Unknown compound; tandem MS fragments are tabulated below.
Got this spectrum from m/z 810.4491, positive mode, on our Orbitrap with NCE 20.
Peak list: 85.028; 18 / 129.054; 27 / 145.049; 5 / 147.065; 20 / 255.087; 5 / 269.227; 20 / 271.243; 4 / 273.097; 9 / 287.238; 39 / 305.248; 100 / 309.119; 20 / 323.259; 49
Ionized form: [M+NH4]+
Neutral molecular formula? C38H64O17
Key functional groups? alcohol, glycoside
Structure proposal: CC1OC(OC2C(CO)OC(OC3CCC4(C)C5CCC(C)(C(CO)OC6OC(CO)C(O)C(O)C6O)CC5=CCC4C3(C)C)C(O)C2O)C(O)C(O)C1O
